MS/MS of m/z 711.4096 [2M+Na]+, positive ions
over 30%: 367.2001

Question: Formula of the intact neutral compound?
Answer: C20H28N2O3
Question: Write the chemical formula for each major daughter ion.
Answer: 367.2001 C20H28N2NaO3+
Question: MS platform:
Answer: Bruker timsTOF Pro 2
Question: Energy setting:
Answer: 40 eV
Question: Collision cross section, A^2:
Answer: 264.7
